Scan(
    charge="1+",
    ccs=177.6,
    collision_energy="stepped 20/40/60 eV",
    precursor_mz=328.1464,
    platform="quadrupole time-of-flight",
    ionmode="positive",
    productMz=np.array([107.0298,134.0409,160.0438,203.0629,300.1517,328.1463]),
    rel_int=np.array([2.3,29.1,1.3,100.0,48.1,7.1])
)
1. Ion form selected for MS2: [M+H-NH3]+
2. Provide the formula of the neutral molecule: C18H21FN4O2
3. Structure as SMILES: CN(C(=O)c1cc(-c2ccc(F)cc2)n(C)n1)C1(C(N)=O)CCCC1
